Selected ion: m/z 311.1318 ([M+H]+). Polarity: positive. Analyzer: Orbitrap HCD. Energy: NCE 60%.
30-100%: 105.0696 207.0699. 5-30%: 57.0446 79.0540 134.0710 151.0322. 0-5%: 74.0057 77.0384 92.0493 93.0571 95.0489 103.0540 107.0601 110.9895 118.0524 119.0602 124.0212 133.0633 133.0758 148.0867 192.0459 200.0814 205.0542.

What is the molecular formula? C17H18N4S. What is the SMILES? Cc1ccc(CSc2nnc(-c3ccc(N)cc3)n2C)cc1. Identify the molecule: 4-{4-methyl-5-[(4-methylbenzyl)sulfanyl]-4H-1,2,4-triazol-3-yl}aniline.
